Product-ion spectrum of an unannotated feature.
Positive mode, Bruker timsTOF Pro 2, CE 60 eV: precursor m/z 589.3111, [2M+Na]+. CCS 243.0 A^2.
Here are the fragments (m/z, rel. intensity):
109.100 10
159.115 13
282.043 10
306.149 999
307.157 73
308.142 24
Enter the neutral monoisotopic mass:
283.1606
Parent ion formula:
C30H50N2NaO4S2+
Neutral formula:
C15H25NO2S
What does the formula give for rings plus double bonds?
4
Detected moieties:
amide
Best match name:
4-(2-{bicyclo[2.2.1]heptan-2-yl}acetyl)-2,2-dimethyl-1lambda4-thiomorpholin-1-one
Molecular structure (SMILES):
CC1(C)CN(C(=O)CC2CC3CCC2C3)CCS1=O
